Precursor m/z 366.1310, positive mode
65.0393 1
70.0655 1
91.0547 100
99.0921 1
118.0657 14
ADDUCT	[M+H]+
FORMULA	C17H23N3O2S2
FRAGMENTS	118.0657 C8H8N+, 91.0547 C7H7+
GROUPS	tertiary amine, sulfonamide, benzene ring, piperazine, thiophene
SMILES	CN1CCN(Cc2ccc(CNS(=O)(=O)c3cccs3)cc2)CC1
INSTRUMENT	Bruker timsTOF Pro 2
COLLISION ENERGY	60 eV
CCS	180.0
